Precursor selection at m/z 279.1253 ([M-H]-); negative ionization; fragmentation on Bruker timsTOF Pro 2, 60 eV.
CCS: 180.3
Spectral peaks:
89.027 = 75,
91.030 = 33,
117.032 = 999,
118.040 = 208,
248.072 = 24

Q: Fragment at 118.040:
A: C6H4N3-
Q: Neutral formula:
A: C16H16N4O
Q: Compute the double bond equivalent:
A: 11
Q: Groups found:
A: amide, benzene ring, pyridine, pyrazole
Q: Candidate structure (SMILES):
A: CCC(NC(=O)c1cnc2[nH]ncc2c1)c1ccccc1
Q: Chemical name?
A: N-[(1S)-1-phenylpropyl]-1H-pyrazolo[3,4-b]pyridine-5-carboxamide
